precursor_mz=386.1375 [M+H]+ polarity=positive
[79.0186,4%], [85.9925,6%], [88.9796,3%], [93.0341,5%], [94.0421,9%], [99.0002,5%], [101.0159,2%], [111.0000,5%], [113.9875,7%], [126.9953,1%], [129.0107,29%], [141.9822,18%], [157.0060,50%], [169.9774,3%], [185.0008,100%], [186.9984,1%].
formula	C18H24ClNO6
precursor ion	C18H25ClNO6+
smiles	CCOc1c(Cl)cc(C(=O)N(CCC(=O)O)C2CCOCC2)cc1OC
instrument	Bruker timsTOF Pro 2
collision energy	60 eV
ccs	189.5
